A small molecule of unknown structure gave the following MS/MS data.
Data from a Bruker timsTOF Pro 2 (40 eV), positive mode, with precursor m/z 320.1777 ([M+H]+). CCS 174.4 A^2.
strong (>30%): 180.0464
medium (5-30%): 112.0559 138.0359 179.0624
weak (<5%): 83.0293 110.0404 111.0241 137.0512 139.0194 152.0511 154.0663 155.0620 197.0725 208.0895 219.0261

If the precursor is [M+H]+, then M = 320.1777 - 1.0073 = 319.1704 Da.
Candidate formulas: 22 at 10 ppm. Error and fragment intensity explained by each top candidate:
C10H22FN9S +0.4 ppm, 94%
C17H22FN3O2 +2.6 ppm, 99%
C10H19F2N9O +7.4 ppm, 94%
Most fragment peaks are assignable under C17H22FN3O2, so it is kept (+2.6 ppm, RDBE 8).
Product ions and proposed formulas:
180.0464 C9H7FNO2+, loss of C8H16N2
179.0624 C9H8FN2O+, loss of C8H15NO
152.0511 C8H7FNO+, loss of C9H16N2O
138.0359 C7H5FNO+, loss of C10H18N2O
112.0559 C6H7FN+, loss of C11H16N2O2
Substructure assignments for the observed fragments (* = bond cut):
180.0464 *C(=O)c1cc(NC(C)=O)ccc1F
152.0511 *c1cc(NC(C)=O)ccc1F
112.0559 *Nc1ccc(F)c(*)c1
Verdict: c1(NC(C)=O)ccc(F)c(C(=O)N(CCC#N)CC(C)(C)C)c1 (formula C17H22FN3O2).
